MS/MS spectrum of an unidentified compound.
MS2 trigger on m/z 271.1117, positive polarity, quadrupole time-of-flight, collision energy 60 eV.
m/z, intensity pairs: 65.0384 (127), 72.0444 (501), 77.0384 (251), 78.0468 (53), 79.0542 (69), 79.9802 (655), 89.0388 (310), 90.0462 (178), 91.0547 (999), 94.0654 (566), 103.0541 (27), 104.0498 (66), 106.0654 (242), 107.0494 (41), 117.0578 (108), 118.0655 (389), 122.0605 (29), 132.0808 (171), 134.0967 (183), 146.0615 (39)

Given [M+H]+, one obtains M = 271.1117 - 1.0073 = 270.1044 Da.
Formula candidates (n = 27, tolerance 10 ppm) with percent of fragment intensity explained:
C12H16ClFN4 -1.2 ppm, 87%
C10H12F2N6O +1.3 ppm, 87%
C12H18N2O3S +2.3 ppm, 100%
Since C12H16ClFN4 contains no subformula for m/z 79.9802, and C12H18N2O3S yields H2NO2S+, the latter is preferred.
Fragment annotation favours C12H18N2O3S, with a +2.3 ppm error and RDBE of 5.
Assign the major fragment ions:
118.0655 C8H8N+, loss of C4H11NO3S
91.0547 C7H7+, loss of C5H12N2O3S; benzyl/tropylium
89.0388 C7H5+, loss of C5H14N2O3S
79.9802 H2NO2S+, loss of C12H17NO
72.0444 C3H6NO+, loss of C9H13NO2S
Portions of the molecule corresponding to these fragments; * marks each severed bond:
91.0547 *Cc1ccc(*)cc1
89.0388 *Cc1ccc(*)cc1
79.9802 *NS(*)(=O)=O
72.0444 *C(=O)N(C)C
Everything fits CCNS(=O)(=O)c1ccc(CC(=O)N(C)C)cc1, a C12H18N2O3S molecule.
